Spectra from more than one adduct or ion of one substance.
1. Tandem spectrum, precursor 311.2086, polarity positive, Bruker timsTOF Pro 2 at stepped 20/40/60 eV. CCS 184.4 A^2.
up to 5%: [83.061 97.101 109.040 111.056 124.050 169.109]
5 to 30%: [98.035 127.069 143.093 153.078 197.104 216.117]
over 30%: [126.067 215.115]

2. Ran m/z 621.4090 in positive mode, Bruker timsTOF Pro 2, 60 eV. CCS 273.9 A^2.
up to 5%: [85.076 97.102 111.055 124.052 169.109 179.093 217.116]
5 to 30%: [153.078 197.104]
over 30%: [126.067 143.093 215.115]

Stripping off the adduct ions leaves 310.2013 from 311.2086 as [M+H]+; 310.2009 from 621.4090 as [2M+H]+.
1. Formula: C15H26N4O3
2. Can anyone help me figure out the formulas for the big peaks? from the [M+H]+ precursor, 215.115 C8H15N4O3+, 197.104 C8H13N4O2+, 143.093 C5H11N4O+, 126.067 C5H8N3O+, 98.035 C3H4N3O+
3. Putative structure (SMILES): CC(OC1CCCCCC1)C(=O)NCCCc1nc(=O)[nH][nH]1
